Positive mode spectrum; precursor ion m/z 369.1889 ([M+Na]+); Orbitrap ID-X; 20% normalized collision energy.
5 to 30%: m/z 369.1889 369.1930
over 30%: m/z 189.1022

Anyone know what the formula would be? C18H26N4O3.
